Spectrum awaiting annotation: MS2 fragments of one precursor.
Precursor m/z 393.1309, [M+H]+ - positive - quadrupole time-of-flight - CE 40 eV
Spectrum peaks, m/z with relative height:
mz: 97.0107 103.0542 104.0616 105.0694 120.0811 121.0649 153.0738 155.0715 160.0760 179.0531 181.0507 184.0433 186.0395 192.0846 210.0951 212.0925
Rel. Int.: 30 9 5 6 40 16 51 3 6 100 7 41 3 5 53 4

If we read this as [M+H]+, the neutral should be 393.1309 - 1.0073 = 392.1236 Da.
Mass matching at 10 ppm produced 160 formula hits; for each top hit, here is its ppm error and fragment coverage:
C19H22ClFN4S -0.4 ppm, 100%
C16H25FN2O4S2 -0.9 ppm, 100%
C17H18F2N6OS +1.4 ppm, 100%
C14H19F3N6O2S -1.5 ppm, 98%
C19H24N2O3S2 +2.0 ppm, 100%
Tie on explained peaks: C19H24N2O3S2 vs C19H22ClFN4S. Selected C19H24N2O3S2 at +2.0 ppm, RDBE 9.
With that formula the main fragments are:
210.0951 C11H16NOS+, loss of C8H9NO2S
184.0433 C8H10NO2S+, loss of C11H15NOS
179.0531 C10H11OS+, loss of C9H14N2O2S
153.0738 C9H13S+, loss of C10H12N2O3S
105.0694 C8H9+, loss of C11H16N2O3S2
103.0542 C8H7+, loss of C11H18N2O3S2
97.0107 C5H5S+, loss of C14H20N2O3S
Final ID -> CC(c1ccc(S(N)(=O)=O)cc1)N(C)C(=O)c1cc2c(s1)CCCCC2 | C19H24N2O3S2
Isomers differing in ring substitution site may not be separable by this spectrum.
